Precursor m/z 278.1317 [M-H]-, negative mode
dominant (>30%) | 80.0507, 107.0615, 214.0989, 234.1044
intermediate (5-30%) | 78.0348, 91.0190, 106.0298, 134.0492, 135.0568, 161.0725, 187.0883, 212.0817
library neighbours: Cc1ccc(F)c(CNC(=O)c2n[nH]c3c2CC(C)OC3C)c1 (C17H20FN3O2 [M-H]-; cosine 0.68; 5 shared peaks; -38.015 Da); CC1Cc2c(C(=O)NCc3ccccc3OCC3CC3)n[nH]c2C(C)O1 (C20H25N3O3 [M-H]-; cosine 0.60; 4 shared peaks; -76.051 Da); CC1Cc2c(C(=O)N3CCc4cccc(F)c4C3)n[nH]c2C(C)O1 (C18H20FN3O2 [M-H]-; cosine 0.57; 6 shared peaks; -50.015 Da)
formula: C14H18FN3O2
smiles: C1(C)OC(C)Cc2c(C(=O)N3CCC=C(F)C3)n[nH]c21
instrument: Bruker timsTOF Pro 2
collision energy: 40 eV
ccs: 167.4
